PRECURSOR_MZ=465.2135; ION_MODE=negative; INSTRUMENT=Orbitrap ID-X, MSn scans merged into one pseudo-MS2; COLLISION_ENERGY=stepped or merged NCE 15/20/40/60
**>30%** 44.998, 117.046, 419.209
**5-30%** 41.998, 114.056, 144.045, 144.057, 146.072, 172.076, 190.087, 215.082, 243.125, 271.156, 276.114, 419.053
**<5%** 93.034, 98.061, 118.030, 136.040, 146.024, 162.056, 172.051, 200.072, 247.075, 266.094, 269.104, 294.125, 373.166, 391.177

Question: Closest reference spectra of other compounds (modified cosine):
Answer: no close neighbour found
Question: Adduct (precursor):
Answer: [M+HCOO]-
Question: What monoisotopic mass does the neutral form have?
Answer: 420.2161
Question: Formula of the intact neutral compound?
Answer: C24H28N4O3
Question: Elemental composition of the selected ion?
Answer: C25H29N4O5-
Question: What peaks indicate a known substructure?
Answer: 41.998 = cyanate
Question: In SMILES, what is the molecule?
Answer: n1(CC)c(CNC(=O)C2CCCN2C(=O)c2ccccc2OCC)nc2ccccc21
